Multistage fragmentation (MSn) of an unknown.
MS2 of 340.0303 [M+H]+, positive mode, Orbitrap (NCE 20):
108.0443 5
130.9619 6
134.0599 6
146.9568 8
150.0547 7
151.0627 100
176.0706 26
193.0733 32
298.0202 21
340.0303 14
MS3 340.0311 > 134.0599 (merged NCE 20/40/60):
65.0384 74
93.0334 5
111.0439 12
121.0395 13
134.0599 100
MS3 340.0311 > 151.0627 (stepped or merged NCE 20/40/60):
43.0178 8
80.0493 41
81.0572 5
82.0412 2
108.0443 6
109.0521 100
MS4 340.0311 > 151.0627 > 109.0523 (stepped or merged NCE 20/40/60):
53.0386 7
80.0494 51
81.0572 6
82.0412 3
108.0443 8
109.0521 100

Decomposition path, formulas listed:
C14H14NO5S2+ -(C6H6O4S2)-> C8H8NO+
C14H14NO5S2+ -(C6H5O3S2)-> C8H9NO2+ -(C2H2O)-> C6H7NO+
Formula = C14H13NO5S2
Smiles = CC(=O)Oc1ccc(N(C(C)=O)S(=O)(=O)c2cccs2)cc1
